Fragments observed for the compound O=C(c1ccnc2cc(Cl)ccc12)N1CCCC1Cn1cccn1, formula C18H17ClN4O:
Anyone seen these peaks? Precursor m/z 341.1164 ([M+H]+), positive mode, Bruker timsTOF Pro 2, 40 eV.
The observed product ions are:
162.011 94 <C9H5ClN+>; 190.006 100 <C10H5ClNO+>; 203.038 3 <C11H8ClN2+>; 273.079 68 <C15H14ClN2O+>
CCS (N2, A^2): 182.0
